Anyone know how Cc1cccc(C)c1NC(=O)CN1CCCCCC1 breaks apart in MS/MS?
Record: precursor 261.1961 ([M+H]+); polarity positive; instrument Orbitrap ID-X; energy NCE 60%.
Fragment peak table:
# TALL (over 30%)
58.0649 [C3H8N+] 112.1118 [C7H14N+]
# MEDIUM (5 to 30%)
55.0540 [C4H7+]
# SHORT (up to 5%)
44.0494 [C2H6N+]
